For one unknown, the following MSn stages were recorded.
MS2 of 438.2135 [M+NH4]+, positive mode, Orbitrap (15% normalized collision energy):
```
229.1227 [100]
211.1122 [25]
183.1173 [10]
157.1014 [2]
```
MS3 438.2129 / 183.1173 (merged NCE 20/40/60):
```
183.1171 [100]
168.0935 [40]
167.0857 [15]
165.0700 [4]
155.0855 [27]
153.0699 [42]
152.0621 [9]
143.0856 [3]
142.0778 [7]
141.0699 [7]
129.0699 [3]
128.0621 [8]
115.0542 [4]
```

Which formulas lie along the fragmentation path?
C22H32NO8+, minus C8H17NO8 gives C14H15+
Formula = C22H28O8
Class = Lipids and lipid-like molecules > Prenol lipids
Np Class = Terpenoids > Sesquiterpenoids > Germacrane sesquiterpenoids
Smiles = C=C1C(=O)OC2C=C(C)C(OC(C)=O)CC=C(C)CC(OC(=O)C(=CCO)CO)C12
